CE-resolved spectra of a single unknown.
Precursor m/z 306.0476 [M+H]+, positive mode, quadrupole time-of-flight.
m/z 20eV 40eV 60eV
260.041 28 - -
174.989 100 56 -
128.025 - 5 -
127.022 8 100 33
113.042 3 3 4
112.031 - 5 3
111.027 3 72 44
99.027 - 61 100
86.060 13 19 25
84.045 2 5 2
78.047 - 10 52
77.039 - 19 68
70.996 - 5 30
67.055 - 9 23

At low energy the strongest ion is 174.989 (C6H7O2S2+), but at high energy 99.027 (C5H7S+) outgrows it.
{"fragments": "260.041 C10H14NO3S2+, 174.989 C6H7O2S2+, 111.027 C6H7S+, 99.027 C5H7S+, 86.060 C4H8NO+", "formula": "C11H15NO5S2", "smiles": "Cc1cc(C)c(S(=O)(=O)N2CCOC(C(=O)O)C2)s1"}
